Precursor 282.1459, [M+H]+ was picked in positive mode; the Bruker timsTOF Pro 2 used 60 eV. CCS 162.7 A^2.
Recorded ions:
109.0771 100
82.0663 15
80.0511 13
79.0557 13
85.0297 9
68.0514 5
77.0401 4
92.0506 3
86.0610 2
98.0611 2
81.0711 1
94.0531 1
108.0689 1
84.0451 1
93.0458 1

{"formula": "C13H19N3O4", "groups": "carboxylic acid, amide, morpholine, pyrazole", "smiles": "Cc1cc(C)n(CC(=O)N2CCOC(CC(=O)O)C2)n1", "name": "2-{4-[2-(3,5-dimethyl-1H-pyrazol-1-yl)acetyl]morpholin-2-yl}acetic acid"}
